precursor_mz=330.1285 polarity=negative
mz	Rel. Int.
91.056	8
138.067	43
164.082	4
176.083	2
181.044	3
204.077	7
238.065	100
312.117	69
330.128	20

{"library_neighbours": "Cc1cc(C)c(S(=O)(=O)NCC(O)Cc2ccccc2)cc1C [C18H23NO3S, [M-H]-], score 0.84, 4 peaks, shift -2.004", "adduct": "[M-H]-", "formula": "C17H21N3O2S", "precursor_ion": "C17H20N3O2S-", "fragments": "312.117 C17H18N3OS-, 238.065 C10H12N3O2S-, 181.044 C8H9N2OS-, 91.056 C7H7-", "rdbe": "9", "smiles": "O=C(NCC(O)Cc1ccccc1)C1CCCN1c1nccs1", "instrument": "Bruker timsTOF Pro 2", "collision_energy": "20 eV", "ccs": "179.3"}
